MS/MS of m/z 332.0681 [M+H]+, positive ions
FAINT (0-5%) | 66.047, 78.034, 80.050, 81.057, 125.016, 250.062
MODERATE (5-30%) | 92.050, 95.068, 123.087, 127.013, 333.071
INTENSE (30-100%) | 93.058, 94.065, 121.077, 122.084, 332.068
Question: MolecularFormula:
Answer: C13H12F3N3O2S
Question: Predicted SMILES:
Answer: Cc1cccc(N(C)S(=O)(=O)c2ccc(C(F)(F)F)nc2)n1
Question: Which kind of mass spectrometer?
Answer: Bruker timsTOF Pro 2
Question: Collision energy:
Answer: stepped 20/40/60 eV
Question: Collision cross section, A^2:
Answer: 167.6
